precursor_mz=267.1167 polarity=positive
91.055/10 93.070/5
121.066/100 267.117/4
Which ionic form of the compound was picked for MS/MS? [M+H]+
Give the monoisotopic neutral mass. 266.1089
Predicted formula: C13H18N2O2S
Peak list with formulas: 121.066 C8H9O+, 93.070 C7H9+, 91.055 C7H7+
Peaks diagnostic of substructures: 91.055 = benzyl/tropylium
What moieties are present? amide, methoxy, secondary amine, thioether, benzene ring
In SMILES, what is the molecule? COc1ccccc1CN(C)C(=O)C1CSCN1
MS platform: Bruker timsTOF Pro 2
CE: 20 eV
CCS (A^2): 156.8
